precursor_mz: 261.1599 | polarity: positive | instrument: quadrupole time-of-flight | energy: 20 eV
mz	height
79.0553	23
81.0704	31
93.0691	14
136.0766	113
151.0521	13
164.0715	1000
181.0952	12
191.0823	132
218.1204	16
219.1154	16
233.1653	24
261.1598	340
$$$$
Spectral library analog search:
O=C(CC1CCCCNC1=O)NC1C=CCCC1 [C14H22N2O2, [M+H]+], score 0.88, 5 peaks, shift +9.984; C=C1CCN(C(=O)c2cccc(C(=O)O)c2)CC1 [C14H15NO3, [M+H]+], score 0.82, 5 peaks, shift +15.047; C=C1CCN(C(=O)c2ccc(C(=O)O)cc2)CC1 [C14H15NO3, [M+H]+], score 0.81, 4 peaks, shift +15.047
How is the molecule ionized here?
[M+H-CH3OH]+
Possible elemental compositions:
C16H24N2O3 (+0.5 ppm), C9H24N8OS (-1.8 ppm), C14H21FN6 (-8.0 ppm); 14 CHNOPSFCl formulas within 10 ppm
Provide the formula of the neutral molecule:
C16H24N2O3
What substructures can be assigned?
amide, methoxy, pyridine
Molecular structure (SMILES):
COC(C)(CNC(=O)c1cc(O)nc(C(C)C)c1)C1CC1
